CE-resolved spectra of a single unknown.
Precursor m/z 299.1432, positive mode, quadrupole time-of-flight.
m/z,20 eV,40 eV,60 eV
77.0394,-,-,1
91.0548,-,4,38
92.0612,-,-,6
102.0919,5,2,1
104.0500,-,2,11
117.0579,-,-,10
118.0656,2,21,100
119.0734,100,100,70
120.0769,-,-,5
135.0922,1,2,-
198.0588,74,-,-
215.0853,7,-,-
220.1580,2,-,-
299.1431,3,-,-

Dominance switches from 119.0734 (C8H9N+) to 118.0656 (C8H8N+) across the collision energy range.
adduct	[M+H]+
formula	C14H22N2O3S
smiles	CC(C)CC(=O)NC(C)c1ccccc1NS(C)(=O)=O
